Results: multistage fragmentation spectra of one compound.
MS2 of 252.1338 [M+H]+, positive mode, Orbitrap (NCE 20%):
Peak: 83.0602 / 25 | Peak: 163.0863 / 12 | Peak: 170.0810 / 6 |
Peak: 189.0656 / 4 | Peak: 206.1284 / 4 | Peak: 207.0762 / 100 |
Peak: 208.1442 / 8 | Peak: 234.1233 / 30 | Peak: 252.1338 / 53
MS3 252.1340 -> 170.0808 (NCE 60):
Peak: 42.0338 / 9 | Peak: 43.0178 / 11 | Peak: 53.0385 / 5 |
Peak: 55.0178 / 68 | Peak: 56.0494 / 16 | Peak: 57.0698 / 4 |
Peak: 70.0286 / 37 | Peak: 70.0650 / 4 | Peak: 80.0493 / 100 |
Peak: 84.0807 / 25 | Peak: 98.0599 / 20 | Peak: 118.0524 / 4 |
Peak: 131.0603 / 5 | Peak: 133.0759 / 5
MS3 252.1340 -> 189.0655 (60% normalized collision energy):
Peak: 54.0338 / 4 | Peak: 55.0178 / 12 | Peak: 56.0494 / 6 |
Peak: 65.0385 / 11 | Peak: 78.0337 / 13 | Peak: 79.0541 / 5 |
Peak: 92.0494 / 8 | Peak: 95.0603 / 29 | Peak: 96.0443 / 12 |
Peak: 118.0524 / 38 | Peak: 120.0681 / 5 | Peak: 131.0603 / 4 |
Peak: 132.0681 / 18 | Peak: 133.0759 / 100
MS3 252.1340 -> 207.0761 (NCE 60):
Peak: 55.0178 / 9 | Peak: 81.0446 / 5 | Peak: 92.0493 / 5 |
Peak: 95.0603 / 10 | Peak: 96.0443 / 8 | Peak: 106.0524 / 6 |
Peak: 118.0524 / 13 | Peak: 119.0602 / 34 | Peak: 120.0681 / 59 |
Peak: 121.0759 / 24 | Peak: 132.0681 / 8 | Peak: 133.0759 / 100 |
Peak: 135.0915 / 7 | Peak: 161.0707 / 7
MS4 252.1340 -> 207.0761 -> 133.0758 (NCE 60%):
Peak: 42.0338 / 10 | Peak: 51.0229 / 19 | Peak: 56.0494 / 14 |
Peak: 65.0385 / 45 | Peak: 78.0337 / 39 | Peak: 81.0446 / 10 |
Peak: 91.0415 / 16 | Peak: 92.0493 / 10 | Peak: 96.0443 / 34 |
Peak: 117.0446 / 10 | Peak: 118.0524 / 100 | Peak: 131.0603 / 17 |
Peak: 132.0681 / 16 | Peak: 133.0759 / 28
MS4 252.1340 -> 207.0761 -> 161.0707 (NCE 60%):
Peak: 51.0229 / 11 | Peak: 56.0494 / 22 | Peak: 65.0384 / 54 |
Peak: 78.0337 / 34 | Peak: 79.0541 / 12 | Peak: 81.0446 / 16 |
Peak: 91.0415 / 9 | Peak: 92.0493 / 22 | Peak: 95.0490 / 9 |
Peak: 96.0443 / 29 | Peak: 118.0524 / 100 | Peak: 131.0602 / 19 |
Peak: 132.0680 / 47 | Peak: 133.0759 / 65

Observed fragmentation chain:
C12H18N3O3+ -(C4H6N2)-> C8H12NO3+
C12H18N3O3+ -(C2H9NO)-> C10H9N2O2+
C12H18N3O3+ -(C2H7N)-> C10H11N2O3+ -(C2H2O3)-> C8H9N2+
C12H18N3O3+ -(C2H7N)-> C10H11N2O3+ -(CH2O2)-> C9H9N2O+
FORMULA	C12H17N3O3
SMILES	CCN1C(=O)CCC(C(=O)O)C1c1nccn1C
